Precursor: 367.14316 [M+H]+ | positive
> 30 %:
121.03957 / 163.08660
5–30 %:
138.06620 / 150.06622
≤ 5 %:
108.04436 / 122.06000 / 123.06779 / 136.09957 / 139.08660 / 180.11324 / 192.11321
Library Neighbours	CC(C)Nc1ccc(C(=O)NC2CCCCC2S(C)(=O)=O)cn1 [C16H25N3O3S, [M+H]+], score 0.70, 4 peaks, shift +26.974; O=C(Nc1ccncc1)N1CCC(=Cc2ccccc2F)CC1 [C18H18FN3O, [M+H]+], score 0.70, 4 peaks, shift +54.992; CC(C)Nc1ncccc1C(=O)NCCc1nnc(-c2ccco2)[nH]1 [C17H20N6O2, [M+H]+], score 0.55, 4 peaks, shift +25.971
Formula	C16H22N4O4S
Precursor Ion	C16H23N4O4S+
Fragments	180.11324 C9H14N3O+, 163.08660 C9H11N2O+, 150.06622 C7H8N3O+, 139.08660 C7H11N2O+, 136.09957 C8H12N2+, 122.06000 C7H8NO+, 121.03957 C6H5N2O+
Smiles	CC(C)Nc1ccc(C(=O)N2CC3(C2)C(C(N)=O)CCS3(=O)=O)cn1
Instrument	Orbitrap ID-X
Collision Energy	NCE 45
